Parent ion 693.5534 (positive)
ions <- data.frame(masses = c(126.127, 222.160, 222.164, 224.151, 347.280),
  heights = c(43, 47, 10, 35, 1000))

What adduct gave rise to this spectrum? [2M+H]+. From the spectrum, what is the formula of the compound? C20H34N4O. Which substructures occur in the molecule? urea; pyrrolidine; pyrazole. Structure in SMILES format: CC(C)CCn1ncc(NC(=O)N2CCCC2C2CCC2)c1C(C)C. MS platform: Bruker timsTOF Pro 2. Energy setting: 40 eV. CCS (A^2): 266.0.
